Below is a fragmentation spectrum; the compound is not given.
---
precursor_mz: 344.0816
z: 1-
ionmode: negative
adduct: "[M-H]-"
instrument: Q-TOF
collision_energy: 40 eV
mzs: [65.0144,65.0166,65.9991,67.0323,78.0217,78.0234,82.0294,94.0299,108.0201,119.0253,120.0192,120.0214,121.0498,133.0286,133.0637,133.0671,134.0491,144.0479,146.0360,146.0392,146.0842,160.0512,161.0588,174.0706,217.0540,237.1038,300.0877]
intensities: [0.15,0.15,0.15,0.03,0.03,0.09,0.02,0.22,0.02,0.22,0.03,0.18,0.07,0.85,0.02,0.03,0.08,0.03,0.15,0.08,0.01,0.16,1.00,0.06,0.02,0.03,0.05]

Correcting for [M-H]-, the parent compound comes out at 344.0816 + 1.0073 = 345.0889 Da.
84 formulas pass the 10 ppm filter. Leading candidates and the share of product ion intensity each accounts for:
C12H13F2N5O5 +1.2 ppm, 99%
C15H15N5O3S -2.0 ppm, 99%
C17H16ClN3O3 +2.5 ppm, 98%
C16H16N3O4P +3.0 ppm, 100%
C15H12FN5O4 +4.5 ppm, 100%
C17H16ClN3O3 or C16H16N3O4P? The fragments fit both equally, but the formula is C17H16ClN3O3 (+2.5 ppm, RDBE 11).
MS2 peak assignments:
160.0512 C8H6N3O-, loss of C9H9ClO2
146.0360 C7H4N3O-, loss of C10H11ClO2
120.0192 C5H2N3O-, loss of C12H13ClO2
119.0253 C6H3N2O-, loss of C11H12ClNO2
Best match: 5-{[1-(2-chlorophenyl)ethyl](cyclopropyl)carbamoyl}pyrazine-2-carboxylic acid (C17H16ClN3O3), SMILES CC(c1ccccc1Cl)N(C(=O)c1cnc(C(=O)O)cn1)C1CC1
